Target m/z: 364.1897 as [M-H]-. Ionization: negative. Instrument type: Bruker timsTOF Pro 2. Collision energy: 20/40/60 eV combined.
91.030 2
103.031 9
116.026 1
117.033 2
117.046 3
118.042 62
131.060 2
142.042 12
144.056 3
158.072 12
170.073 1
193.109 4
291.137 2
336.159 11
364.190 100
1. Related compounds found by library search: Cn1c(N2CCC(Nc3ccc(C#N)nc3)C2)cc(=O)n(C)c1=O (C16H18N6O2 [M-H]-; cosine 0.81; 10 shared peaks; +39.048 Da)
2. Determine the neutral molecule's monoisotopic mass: 365.1964
3. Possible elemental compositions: C13H28ClF4N5 (+0.1 ppm), C19H23N7O (+1.6 ppm), C18H36ClNS2 (-2.2 ppm), C10H26F3N7O4 (-7.8 ppm); 41 CHNOPSFCl formulas within 10 ppm
4. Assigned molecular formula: C19H23N7O
5. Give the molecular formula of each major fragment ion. 336.159 C17H18N7O-; 193.109 C9H13N4O-; 158.072 C9H8N3-; 142.042 C8H4N3-; 118.042 C6H4N3-; 117.046 C7H5N2-; 103.031 C6H3N2-
6. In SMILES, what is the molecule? Cc1nc(C(=O)N(C)C)nc(N2CCC(Nc3ccnc(C#N)c3)C2)c1C
